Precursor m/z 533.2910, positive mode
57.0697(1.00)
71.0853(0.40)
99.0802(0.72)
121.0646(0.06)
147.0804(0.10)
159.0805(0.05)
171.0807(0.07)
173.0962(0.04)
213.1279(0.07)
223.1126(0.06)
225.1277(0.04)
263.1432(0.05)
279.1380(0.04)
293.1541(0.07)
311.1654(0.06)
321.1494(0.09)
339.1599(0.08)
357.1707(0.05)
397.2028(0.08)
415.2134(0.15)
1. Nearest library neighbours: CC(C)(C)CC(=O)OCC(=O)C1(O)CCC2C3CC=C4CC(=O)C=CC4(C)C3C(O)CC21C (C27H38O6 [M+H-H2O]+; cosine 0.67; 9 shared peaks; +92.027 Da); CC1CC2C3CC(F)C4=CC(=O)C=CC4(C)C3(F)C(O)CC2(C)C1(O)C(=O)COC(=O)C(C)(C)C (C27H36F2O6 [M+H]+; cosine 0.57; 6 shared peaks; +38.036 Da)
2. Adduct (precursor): [M+H]+
3. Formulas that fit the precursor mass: C30H41FO7 (+0.2 ppm), C21H44N2O13 (-1.2 ppm), C31H37FN4O3 (-2.3 ppm), C28H49ClO3S2 (+4.8 ppm); 123 CHNOPSFCl formulas within 5 ppm
4. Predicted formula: C30H41FO7
5. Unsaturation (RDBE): 10
6. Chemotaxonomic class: Lipids and lipid-like molecules > Steroids and steroid derivatives > Pregnane steroids
7. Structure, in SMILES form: CC(C)(C)CC(=O)OCC(=O)C12OC(C)(C)OC1CC1C3CCC4=CC(=O)C=CC4(C)C3(F)C(O)CC12C
8. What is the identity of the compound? Triamcinolone hexacetonide
9. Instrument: Orbitrap ID-X
10. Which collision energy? merged NCE 20/30/60
